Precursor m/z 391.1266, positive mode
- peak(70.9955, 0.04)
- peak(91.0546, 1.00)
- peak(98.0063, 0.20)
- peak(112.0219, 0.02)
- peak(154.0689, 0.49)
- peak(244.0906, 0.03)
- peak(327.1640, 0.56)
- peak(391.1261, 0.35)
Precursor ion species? [M+H]+
Molecular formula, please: C18H22N4O2S2
What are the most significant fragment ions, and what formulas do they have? 154.0689 C8H12NS+, 98.0063 C4H4NS+, 91.0546 C7H7+
Marker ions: 91.0546 = benzyl/tropylium
Which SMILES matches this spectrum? Cc1nnc(S(=O)(=O)Cc2csc(C(C)(C)C)n2)n1Cc1ccccc1
Identify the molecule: 4-benzyl-3-[(2-tert-butyl-1,3-thiazol-4-yl)methanesulfonyl]-5-methyl-4H-1,2,4-triazole
Which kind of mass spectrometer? Bruker timsTOF Pro 2
Collision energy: stepped 20/40/60 eV
CCS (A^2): 189.5
